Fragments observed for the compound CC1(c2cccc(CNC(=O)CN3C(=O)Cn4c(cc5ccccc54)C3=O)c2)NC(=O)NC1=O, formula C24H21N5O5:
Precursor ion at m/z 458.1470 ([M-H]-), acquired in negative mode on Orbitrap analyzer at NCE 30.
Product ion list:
<peaks>
[415.1412, 1.00] (C23H19N4O4-)
[387.1458, 0.75] (C22H19N4O3-)
[458.1466, 0.34] (C24H20N5O5-)
[199.0507, 0.17] (C11H7N2O2-)
[213.0656, 0.15]
[41.9980, 0.12] (CNO-)
[414.1566, 0.10] (C23H20N5O3-)
</peaks>
